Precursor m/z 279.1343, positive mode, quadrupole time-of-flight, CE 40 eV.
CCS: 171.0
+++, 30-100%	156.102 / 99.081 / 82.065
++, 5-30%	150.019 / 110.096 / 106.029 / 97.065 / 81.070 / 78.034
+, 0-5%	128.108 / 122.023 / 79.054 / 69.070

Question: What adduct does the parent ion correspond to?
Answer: [M+H]+
Question: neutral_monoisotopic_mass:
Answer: 278.1267
Question: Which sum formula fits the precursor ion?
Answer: C14H19N2O4+
Question: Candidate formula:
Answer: C14H18N2O4
Question: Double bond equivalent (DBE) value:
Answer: 7
Question: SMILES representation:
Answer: CN(CC1CCOCC1)C(=O)c1ccc(C(=O)O)nc1
Question: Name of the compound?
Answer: 5-{methyl[(oxan-4-yl)methyl]carbamoyl}pyridine-2-carboxylic acid
